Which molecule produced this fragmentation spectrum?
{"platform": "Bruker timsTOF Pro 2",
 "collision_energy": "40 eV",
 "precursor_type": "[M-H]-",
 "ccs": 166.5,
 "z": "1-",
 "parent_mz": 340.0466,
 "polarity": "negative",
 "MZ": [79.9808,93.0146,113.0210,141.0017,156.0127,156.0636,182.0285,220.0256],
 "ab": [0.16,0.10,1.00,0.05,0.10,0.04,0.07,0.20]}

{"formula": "C15H13F2NO4S", "groups": "carboxylic acid; sulfonamide; benzene ring; aryl fluoride", "smiles": "CC(NS(=O)(=O)c1cccc(C(=O)O)c1)c1cc(F)ccc1F", "name": "3-{[1-(2,5-difluorophenyl)ethyl]sulfamoyl}benzoic acid"}
